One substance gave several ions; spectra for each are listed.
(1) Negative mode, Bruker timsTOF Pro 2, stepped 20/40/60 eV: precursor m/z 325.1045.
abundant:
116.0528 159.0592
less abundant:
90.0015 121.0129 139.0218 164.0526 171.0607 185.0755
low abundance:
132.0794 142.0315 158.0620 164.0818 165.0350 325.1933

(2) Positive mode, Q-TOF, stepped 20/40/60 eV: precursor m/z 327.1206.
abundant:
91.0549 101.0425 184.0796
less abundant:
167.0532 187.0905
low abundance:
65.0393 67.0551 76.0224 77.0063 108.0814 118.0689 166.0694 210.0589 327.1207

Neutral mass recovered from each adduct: 326.1118 from 325.1045 as [M-H]-; 326.1133 from 327.1206 as [M+H]+.
Formula: C15H22N2O2S2
Fragments: from the [M+H]+ precursor, 187.0905 C8H15N2OS+; 184.0796 C9H14NOS+; 167.0532 C9H11OS+; 101.0425 C5H9S+; 91.0549 C7H7+
Smiles: O=C(NCCS(=O)Cc1ccccc1)NC1CCCSC1
Name: 3-(2-phenylmethanesulfinylethyl)-1-(thian-3-yl)urea
